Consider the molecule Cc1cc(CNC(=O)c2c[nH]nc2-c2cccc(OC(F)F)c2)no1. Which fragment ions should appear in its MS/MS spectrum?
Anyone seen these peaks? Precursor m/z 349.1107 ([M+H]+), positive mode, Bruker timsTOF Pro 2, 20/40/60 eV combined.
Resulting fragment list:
strong (>30%): 237.0476 [C11H7F2N2O2+]
medium (5-30%): 114.0343 141.0452 [C9H5N2+] 169.0401 [C10H5N2O+] 170.0477 [C10H6N2O+] 187.0510 189.0466
weak (<5%): 160.0405 198.0664 [C11H8N3O+] 210.0368 329.1055 [C16H14FN4O3+]
Collision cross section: 174.6
